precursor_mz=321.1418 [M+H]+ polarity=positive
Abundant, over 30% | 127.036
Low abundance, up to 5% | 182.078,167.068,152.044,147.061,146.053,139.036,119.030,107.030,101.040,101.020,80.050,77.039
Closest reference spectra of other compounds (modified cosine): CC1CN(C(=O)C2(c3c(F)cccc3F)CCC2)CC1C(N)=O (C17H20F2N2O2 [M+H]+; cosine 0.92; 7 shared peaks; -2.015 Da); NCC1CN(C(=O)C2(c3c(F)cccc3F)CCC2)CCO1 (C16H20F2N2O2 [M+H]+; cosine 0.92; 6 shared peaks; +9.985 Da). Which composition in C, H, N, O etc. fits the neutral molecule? C17H18F2N2O2. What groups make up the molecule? amide, nitrile, benzene ring, pyrrolidine, aryl fluoride. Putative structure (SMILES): N#CC1(C(=O)N2CCC(c3c(F)cccc3F)C2)CCOCC1. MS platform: Bruker timsTOF Pro 2. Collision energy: 60 eV. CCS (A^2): 170.2.
